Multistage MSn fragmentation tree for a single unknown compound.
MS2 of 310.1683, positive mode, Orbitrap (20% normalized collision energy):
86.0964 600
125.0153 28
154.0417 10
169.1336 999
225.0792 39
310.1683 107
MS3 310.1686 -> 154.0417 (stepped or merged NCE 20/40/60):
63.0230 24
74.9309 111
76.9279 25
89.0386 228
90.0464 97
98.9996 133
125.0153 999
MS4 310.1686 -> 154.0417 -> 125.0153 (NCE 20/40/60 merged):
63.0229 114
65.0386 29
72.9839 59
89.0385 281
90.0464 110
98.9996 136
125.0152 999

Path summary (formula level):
C16H25ClN3O+ -(C8H16N2O)-> C8H9ClN+ -(CH3N)-> C7H6Cl+
Give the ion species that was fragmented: [M+H]+. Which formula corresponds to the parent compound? C16H24ClN3O. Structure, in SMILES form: NC(CCNCc1ccc(Cl)cc1)C(=O)N1CCCCC1.
